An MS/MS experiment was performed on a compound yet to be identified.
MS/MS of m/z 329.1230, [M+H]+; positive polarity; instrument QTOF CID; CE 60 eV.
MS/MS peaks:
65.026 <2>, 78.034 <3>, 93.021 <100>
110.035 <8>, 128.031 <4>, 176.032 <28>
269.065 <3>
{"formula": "C14H15F3N4O2", "smiles": "FC(F)(F)COc1cccc(C(=O)Nc2ccnn2CCC)n1", "name": "N-(1-propyl-1H-pyrazol-5-yl)-6-(2,2,2-trifluoroethoxy)pyridine-2-carboxamide"}
